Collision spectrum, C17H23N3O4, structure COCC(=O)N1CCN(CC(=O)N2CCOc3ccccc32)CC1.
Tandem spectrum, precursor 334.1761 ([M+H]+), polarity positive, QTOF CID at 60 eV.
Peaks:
S, above 30% of base peak at m/z 82.0661 [C5H8N+] 97.0768 [C5H9N2+] 111.0924 [C6H11N2+] 116.0713 [C5H10NO2+] 142.0872 [C7H12NO2+].
M, 5-30% at m/z 98.0845 [C5H10N2+] 99.0921 [C5H11N2+] 171.1135 [C8H15N2O2+].
CCS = 181.4
